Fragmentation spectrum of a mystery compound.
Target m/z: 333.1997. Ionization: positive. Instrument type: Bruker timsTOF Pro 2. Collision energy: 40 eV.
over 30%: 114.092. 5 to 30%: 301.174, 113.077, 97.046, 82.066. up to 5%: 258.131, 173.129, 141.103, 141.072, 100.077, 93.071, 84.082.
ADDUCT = [M+H]+
PRECURSOR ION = C16H27F2N2O3+
FORMULA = C16H26F2N2O3
RDBE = 4
SMILES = CNC(=O)C1(COC)CCCN1C(=O)CC1CCC(F)(F)CC1
